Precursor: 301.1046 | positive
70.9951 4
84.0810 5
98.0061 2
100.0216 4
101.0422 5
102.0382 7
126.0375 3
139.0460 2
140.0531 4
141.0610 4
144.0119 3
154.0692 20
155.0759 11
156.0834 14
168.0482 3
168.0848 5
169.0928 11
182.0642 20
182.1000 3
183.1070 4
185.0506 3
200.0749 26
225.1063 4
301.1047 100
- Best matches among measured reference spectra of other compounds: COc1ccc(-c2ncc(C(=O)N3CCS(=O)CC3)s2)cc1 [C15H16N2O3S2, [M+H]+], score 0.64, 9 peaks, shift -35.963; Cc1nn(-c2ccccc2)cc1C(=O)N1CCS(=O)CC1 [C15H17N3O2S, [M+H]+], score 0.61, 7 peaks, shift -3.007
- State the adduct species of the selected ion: [M+H]+
- Formulas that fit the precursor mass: C11H21ClO7 (-0.9 ppm), C13H20N2O2S2 (+2.3 ppm), C7H18Cl2N8O (-2.5 ppm), C13H15ClF2N4 (+6.6 ppm), C8H18F2N6S2 (-9.7 ppm); 46 CHNOPSFCl formulas within 10 ppm
- Which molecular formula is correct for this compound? C13H20N2O2S2
- Label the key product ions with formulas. 182.0642 C9H12NOS+, 156.0834 C8H14NS+, 155.0759 C8H13NS+, 154.0692 C8H12NS+, 102.0382 C4H8NS+
- Assigned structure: Cc1nc(C(C)(C)C)sc1C(=O)N1CCS(=O)CC1
- Instrument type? Bruker timsTOF Pro 2
- CE: stepped 20/40/60 eV
- CCS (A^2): 170.0
